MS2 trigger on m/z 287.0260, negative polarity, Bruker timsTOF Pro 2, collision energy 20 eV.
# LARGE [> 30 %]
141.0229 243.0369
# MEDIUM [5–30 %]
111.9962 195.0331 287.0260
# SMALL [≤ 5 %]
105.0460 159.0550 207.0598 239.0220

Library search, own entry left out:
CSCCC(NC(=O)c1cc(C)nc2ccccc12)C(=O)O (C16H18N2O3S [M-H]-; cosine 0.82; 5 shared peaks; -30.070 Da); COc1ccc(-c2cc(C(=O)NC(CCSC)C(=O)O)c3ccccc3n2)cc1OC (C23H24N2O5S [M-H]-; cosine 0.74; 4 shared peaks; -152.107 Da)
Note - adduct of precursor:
[M-H]-
Exact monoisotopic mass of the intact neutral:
288.0335
Formulas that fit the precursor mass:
C11H13ClN2O3S (-0.9 ppm), C9H6F2N4O5 (+9.2 ppm), C6H11Cl2FN6O2 (+9.8 ppm); 61 CHNOPSFCl formulas within 10 ppm
Which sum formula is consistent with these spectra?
C11H13ClN2O3S
Peak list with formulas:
243.0369 C10H12ClN2OS-, 195.0331 C9H8ClN2O-, 141.0229 C6H6ClN2-, 111.9962 C5H3ClN-, 105.0460 C6H5N2-
Groups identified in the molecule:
carboxylic acid, amide, thioether, pyridine, aryl chloride
SMILES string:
CSCCC(NC(=O)c1cc(Cl)ccn1)C(=O)O
